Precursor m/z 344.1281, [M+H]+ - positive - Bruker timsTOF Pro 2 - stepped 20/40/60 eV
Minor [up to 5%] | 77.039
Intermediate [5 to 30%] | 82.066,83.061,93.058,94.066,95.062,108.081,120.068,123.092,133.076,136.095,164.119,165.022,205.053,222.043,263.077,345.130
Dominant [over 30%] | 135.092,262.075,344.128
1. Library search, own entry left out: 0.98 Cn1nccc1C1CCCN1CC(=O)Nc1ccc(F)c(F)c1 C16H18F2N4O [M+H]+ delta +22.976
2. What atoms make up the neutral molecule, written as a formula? C17H18ClN5O
3. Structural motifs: amide, tertiary amine, nitrile, benzene ring, pyrrolidine, pyrazole, aryl chloride
4. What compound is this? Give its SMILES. Cn1nccc1C1CCCN1CC(=O)Nc1ccc(C#N)c(Cl)c1
